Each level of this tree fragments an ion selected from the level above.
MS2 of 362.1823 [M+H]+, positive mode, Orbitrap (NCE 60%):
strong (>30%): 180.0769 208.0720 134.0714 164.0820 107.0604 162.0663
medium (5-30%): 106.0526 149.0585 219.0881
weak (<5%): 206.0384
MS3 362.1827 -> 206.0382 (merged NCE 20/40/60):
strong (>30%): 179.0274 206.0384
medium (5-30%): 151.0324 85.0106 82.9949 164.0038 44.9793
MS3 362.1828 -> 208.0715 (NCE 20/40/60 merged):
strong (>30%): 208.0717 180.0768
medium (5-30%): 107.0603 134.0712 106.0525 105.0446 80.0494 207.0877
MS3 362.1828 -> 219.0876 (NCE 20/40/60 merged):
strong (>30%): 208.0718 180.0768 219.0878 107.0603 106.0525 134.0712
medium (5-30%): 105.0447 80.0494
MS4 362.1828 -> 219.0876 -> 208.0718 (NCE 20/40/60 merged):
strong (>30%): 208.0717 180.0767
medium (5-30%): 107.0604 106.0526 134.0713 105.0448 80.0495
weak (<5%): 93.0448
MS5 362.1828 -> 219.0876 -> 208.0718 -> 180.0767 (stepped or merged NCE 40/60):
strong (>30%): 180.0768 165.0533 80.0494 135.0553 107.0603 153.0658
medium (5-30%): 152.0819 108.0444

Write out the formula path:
C17H24N5O4+ -(C7H13NO2)-> C10H11N4O2+
{"formula": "C17H23N5O4", "smiles": "CCOC(=O)NC1CCN(C(=O)c2cc(C)nc3c2c(=O)[nH]n3C)CC1"}
